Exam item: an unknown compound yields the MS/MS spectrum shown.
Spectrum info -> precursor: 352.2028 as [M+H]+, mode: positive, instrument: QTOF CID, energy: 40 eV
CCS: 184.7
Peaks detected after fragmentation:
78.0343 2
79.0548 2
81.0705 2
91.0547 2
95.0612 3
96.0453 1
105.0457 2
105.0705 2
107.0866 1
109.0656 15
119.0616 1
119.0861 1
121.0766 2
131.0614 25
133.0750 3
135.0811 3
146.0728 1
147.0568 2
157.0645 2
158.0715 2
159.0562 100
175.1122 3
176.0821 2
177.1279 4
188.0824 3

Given [M+H]+, one obtains M = 352.2028 - 1.0073 = 351.1955 Da.
Accurate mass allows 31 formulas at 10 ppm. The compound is C21H25N3O2 (+2.4 ppm, 11 rings plus double bonds).
Peak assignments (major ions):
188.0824 C10H10N3O+, loss of C11H16O
177.1279 C12H17O+, loss of C9H9N3O
159.0562 C9H7N2O+, loss of C12H19NO
131.0614 C8H7N2+, loss of C13H19NO2
109.0656 C7H9O+, loss of C14H17N3O
Matched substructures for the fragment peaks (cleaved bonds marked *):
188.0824 *CN(*)Cc1cc(=O)n2ccccc2n1
177.1279 *CCCCCC(*)c1ccc(CC)o1
159.0562 *Cc1cc(=O)n2ccccc2n1
109.0656 *C(*)c1ccc(CC)o1
Which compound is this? 2-{[2-(5-ethylfuran-2-yl)azepan-1-yl]methyl}-4H-pyrido[1,2-a]pyrimidin-4-one, C21H25N3O2, SMILES CCc1ccc(C2CCCCCN2Cc2cc(=O)n3ccccc3n2)o1.
